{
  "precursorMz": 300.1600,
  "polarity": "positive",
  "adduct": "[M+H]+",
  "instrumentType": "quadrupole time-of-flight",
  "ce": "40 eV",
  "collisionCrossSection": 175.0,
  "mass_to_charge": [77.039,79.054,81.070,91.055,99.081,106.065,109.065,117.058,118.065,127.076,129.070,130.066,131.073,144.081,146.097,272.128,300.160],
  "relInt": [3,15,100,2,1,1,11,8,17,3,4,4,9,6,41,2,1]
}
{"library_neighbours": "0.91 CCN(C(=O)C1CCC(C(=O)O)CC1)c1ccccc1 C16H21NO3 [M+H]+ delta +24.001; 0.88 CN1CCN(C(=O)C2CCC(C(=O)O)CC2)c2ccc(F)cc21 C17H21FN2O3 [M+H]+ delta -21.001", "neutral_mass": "299.1521", "candidate_formulas": "C9H23FN5O3P (+1.6 ppm), C18H21NO3 (+1.9 ppm), C10H25N3O5S (+4.1 ppm), C13H22ClN5O (+4.8 ppm), C15H25NO3S (-9.3 ppm); 25 CHNOPSFCl formulas within 10 ppm", "formula": "C18H21NO3", "fragments": "146.097 C10H12N+; 144.081 C10H10N+; 131.073 C9H9N+; 118.065 C8H8N+; 117.058 C8H7N+; 109.065 C7H9O+; 81.070 C6H9+; 79.054 C6H7+", "groups": "carboxylic acid, amide, benzene ring", "smiles": "O=C(O)C1CCC(C(=O)N2CC3(CC3)c3ccccc32)CC1"}
